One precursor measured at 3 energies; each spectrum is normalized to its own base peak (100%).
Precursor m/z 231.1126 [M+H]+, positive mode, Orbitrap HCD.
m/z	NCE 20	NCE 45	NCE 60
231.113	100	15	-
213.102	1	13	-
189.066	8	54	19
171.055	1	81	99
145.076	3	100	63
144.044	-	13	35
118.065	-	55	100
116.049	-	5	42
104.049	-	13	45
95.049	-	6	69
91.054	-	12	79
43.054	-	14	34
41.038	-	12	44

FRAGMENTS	213.102 C13H13N2O+; 189.066 C10H9N2O2+; 171.055 C10H7N2O+; 145.076 C9H9N2+; 43.054 C3H7+; 41.038 C3H5+
FORMULA	C13H14N2O2
SMILES	CC(C)c1nn(-c2ccccc2)cc1C(=O)O
